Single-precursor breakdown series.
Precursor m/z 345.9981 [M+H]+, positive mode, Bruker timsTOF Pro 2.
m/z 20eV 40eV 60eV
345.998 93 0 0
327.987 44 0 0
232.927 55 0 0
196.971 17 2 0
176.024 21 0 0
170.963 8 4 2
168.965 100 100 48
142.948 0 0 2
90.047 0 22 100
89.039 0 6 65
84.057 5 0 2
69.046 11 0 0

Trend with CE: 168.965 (C7H6Br+) dominant early, 90.047 (C7H6+) dominant late.
So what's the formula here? C10H12BrN5O2S. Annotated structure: c1(Br)cccc(S(=O)(=O)NCc2nnn(C)n2)c1C.
